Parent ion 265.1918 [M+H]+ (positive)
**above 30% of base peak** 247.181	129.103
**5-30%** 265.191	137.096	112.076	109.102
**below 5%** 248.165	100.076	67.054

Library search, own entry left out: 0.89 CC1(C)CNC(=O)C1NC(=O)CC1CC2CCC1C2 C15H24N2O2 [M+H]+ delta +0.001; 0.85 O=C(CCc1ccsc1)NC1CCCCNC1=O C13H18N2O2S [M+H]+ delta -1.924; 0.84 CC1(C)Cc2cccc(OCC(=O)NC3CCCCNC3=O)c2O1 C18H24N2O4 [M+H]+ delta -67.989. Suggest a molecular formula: C15H24N2O2. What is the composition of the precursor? C15H25N2O2+. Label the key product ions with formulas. 247.181 C15H23N2O+, 137.096 C9H13O+, 129.103 C6H13N2O+, 112.076 C6H10NO+, 109.102 C8H13+. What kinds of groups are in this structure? amide; lactam. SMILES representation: O=C(CC1CC2CCC1C2)NCCC1CCC(=O)N1. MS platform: Bruker timsTOF Pro 2. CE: 20 eV. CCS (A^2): 168.7.
